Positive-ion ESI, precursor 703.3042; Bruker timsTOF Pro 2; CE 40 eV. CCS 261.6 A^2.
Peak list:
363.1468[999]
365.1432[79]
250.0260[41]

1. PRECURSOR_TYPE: [2M+Na]+
2. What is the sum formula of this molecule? C15H24N4O3S
